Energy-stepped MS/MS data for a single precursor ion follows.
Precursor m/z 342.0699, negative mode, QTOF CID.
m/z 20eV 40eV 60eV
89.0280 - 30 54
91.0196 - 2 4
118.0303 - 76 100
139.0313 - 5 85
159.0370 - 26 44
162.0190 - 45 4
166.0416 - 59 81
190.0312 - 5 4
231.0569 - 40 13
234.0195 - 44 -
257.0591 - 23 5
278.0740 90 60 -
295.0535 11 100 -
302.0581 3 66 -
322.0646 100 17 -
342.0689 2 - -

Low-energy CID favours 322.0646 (C17H9FN3O3-), whereas high-energy CID favours 118.0303 (C7H4NO-).
1. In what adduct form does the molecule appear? [M-H]-
2. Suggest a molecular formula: C17H11F2N3O3
3. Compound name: 4-fluoro-3-[3-fluoro-4-(1H-pyrazol-1-yl)benzamido]benzoic acid
4. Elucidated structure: c1ccn(-c2ccc(C(=O)Nc3cc(C(=O)O)ccc3F)cc2F)n1
